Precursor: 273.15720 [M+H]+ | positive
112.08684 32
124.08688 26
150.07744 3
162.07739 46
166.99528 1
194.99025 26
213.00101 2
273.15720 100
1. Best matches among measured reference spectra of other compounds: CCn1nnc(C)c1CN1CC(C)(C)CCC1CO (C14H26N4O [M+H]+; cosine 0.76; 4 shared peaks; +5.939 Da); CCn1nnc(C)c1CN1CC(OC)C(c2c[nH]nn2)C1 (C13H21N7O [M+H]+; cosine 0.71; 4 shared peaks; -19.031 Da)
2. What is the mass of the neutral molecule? 272.1498
3. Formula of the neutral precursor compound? C12H16N8
4. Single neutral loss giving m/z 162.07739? C5H9N3
5. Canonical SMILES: c1(C)cc(NCCc2nnc(C)n2C)n2ncnc2n1
6. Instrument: Orbitrap ID-X
7. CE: NCE 20%
